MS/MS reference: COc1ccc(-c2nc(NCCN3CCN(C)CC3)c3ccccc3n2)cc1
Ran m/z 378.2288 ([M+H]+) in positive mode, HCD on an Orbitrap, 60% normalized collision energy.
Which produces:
BIG PEAKS [>30%]: 70.065 [C4H8N+]	84.080 [C5H10N+]	127.123 [C7H15N2+]	263.105 [C16H13N3O+]	278.129 [C17H16N3O+] | MID-SIZE PEAKS [5-30%]: 42.034 [C2H4N+]	56.049 [C3H6N+]	58.065 [C3H8N+]	98.083 [C5H10N2+]	234.103 [C15H12N3+]	235.086 [C15H11N2O+]	235.111	237.102 [C15H13N2O+]	251.118	322.099 | SMALL PEAKS [<5%]: 112.099 [C6H12N2+]
